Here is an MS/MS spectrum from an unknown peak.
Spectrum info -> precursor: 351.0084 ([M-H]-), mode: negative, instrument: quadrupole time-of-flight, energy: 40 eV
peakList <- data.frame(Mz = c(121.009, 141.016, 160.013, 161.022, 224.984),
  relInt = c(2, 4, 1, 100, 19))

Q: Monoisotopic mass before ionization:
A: 352.0163
Q: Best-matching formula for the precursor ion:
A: C12H10F3N2O3S2-
Q: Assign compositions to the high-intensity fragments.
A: 224.984 C7H4F3O3S-, 141.016 C7H3F2O-
Q: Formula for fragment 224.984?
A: C7H4F3O3S-
Q: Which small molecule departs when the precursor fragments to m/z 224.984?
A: C5H6N2S
Q: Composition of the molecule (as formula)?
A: C12H11F3N2O3S2
Q: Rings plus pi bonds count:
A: 7
Q: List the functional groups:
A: phenol; sulfonamide; benzene ring; thiazole; trifluoromethyl
Q: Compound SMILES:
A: Cc1csc(CNS(=O)(=O)c2cc(C(F)(F)F)ccc2O)n1
